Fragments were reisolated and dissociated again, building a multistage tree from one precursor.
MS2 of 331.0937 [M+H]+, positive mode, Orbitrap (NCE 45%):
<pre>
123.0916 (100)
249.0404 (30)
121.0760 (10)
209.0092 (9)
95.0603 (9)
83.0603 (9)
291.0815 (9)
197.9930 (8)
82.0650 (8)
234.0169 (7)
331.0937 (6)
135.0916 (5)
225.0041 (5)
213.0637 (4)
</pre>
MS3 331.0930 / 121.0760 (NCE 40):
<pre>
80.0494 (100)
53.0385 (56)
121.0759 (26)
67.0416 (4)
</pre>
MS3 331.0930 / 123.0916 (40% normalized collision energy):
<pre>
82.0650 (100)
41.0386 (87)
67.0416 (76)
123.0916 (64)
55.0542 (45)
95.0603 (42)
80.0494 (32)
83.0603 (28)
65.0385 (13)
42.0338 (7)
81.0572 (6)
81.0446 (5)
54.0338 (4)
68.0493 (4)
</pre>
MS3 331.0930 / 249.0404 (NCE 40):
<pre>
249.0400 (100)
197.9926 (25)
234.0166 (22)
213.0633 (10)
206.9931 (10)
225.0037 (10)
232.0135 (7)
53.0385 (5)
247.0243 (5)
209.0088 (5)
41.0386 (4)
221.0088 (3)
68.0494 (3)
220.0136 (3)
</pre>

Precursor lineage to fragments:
C14H15ClF3N4+, minus C7H6ClF3N2 gives C7H9N2+
C14H15ClF3N4+, minus C7H4ClF3N2 gives C7H11N2+
C14H15ClF3N4+, minus C4H6N2 gives C10H9ClF3N2+
1. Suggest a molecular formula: C14H14ClF3N4
2. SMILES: Cc1nccn1CC1CN(c2ncc(C(F)(F)F)cc2Cl)C1
